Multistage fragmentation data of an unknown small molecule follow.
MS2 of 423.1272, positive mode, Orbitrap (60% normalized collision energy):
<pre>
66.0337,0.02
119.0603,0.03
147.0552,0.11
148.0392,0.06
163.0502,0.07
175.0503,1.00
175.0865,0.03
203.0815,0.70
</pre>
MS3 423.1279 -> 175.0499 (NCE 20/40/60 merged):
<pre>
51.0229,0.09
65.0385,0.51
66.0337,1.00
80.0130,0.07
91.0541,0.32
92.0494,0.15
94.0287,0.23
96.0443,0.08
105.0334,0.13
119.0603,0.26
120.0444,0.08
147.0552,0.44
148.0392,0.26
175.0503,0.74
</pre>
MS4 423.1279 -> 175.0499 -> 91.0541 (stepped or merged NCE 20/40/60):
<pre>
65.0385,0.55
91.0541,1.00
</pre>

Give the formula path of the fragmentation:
C19H18F3N4O4+ -(C10H11F3N2O2)-> C9H7N2O2+
ADDUCT: [M+H]+
FORMULA: C19H17F3N4O4
SMILES: O=C(NCCCn1nc(-c2ccco2)ccc1=O)Nc1ccc(OC(F)(F)F)cc1
